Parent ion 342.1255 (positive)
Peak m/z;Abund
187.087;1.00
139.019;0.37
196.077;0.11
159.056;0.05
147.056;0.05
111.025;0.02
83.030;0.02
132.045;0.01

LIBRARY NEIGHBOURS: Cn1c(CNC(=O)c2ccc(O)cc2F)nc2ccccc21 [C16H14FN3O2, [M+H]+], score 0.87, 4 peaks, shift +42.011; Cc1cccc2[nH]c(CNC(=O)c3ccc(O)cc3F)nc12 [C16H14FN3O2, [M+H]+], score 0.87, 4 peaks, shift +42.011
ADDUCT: [M+H]+
FORMULA: C18H16FN3O3
FRAGMENTS: 196.077 C10H11FNO2+, 139.019 C7H4FO2+
SMILES: CC(Cn1ncc2ccccc2c1=O)NC(=O)c1ccc(F)cc1O
NAME: 4-fluoro-2-hydroxy-N-[1-(1-oxo-1,2-dihydrophthalazin-2-yl)propan-2-yl]benzamide
INSTRUMENT: Bruker timsTOF Pro 2
COLLISION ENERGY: 40 eV
CCS: 176.5
